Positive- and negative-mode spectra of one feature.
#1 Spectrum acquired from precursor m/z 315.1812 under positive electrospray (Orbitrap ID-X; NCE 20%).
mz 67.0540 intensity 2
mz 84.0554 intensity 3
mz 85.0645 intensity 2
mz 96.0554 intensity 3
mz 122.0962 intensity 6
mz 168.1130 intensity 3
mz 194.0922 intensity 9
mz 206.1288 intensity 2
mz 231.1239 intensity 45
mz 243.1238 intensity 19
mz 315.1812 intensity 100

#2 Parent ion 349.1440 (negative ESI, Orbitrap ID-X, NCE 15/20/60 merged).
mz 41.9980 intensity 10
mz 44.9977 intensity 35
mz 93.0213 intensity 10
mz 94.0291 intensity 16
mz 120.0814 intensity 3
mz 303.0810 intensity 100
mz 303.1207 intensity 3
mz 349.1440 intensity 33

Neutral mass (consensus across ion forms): 314.1739 from 315.1812 as [M+H]+; 314.1746 from 349.1440 as [M+Cl]-
1. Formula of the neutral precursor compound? C17H22N4O2
2. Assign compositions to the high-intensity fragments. from the [M+Cl]- precursor, 120.0814 C8H10N-, 93.0213 C3HN4-, 41.9980 CNO-
3. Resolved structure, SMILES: Cc1ccc(NC(=O)Nc2cnn(C3CCOCC3)c2)cc1C
